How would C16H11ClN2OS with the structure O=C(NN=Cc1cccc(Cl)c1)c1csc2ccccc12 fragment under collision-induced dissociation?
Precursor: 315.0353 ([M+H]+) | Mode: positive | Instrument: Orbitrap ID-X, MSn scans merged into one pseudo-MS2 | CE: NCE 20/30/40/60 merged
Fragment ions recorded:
89.038 , 100 C7H5+
161.005 , 82 C9H5OS+
315.036 , 49 C16H12ClN2OS+
75.023 , 44 C6H3+
133.010 , 39 C8H5S+
91.054 , 38 C7H7+
138.010 , 35 C7H5ClN+
135.026 , 35 C8H7S+
181.016 , 27 C8H6ClN2O+
139.006 , 26
160.021 , 23 C9H6NS+
129.010 , 19
125.015 , 14 C7H6Cl+
110.999 , 8 C6H4Cl+
65.038 , 7
98.999 , 6
